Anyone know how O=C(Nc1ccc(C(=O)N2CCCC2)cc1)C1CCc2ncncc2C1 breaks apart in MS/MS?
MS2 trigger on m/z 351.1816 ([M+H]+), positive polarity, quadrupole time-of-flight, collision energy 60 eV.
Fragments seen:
{77.039, 3} C6H5+
{79.055, 8} C6H7+
{92.050, 43} C6H6N+
{106.066, 13} C7H8N+
{118.053, 4} C7H6N2+
{120.045, 100} C7H6NO+
{121.029, 4}
{131.061, 9} C8H7N2+
{133.076, 44} C8H9N2+
